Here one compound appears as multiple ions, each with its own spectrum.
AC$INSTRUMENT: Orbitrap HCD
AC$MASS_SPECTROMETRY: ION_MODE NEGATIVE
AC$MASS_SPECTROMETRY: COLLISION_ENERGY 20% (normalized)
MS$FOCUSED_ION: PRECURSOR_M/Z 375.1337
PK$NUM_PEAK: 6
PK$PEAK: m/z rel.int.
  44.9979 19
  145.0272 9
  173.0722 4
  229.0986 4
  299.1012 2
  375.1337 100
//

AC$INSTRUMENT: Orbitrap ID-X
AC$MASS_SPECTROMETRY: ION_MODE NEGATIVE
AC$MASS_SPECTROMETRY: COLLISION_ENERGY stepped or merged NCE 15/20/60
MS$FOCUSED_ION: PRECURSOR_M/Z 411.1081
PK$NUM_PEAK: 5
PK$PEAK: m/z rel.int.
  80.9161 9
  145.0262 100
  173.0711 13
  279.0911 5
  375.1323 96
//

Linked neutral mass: 376.1410 from 375.1337 as [M-H]-; 376.1387 from 411.1081 as [M+Cl]-
{"formula": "C20H19F3N2O2", "fragments": "from the [M-H]- precursor, 229.0986 C13H13N2O2-, 173.0722 C10H9N2O-, 145.0272 C7H4F3-", "smiles": "c1cccc(C(F)(F)F)c1C(=O)Nc1ccc2c(c1)N(C(=O)CC)CCC2"}
